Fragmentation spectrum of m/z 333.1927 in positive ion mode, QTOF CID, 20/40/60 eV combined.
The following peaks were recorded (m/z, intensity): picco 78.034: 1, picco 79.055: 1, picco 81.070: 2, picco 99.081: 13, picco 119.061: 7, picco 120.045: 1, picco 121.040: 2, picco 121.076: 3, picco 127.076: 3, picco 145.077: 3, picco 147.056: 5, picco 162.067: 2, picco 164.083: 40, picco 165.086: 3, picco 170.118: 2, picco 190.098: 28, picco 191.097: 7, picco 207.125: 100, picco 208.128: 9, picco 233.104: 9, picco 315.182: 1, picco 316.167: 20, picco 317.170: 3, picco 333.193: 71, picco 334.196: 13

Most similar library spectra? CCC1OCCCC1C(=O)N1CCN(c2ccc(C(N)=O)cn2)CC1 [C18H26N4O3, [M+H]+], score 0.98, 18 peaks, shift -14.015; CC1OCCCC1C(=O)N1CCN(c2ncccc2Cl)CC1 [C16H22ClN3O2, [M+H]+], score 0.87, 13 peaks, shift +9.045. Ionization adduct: [M+H]+. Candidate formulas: C17H24N4O3 (+1.8 ppm), C14H28ClF3N2O (+3.6 ppm), C13H20N10O (+9.8 ppm); 26 CHNOPSFCl formulas within 10 ppm. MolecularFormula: C17H24N4O3. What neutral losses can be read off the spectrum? H3N (ammonia) to 316.167. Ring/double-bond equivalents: 8. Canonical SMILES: CC1OCCCC1C(=O)N1CCN(c2ccc(C(N)=O)cn2)CC1.
